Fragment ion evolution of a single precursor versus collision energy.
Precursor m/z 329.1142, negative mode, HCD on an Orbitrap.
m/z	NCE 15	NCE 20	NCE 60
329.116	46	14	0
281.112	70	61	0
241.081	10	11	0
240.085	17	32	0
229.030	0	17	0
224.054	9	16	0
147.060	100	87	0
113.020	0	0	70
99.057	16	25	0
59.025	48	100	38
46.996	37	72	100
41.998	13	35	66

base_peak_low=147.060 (C5H11N2OS-); base_peak_high=46.996 (CH3S-)
- Which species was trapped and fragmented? [M-H]-
- Assigned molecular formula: C15H20F2N2O2S
- SMILES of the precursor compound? CSCC(C)NC(=O)NC1CCOC1c1ccc(F)c(F)c1
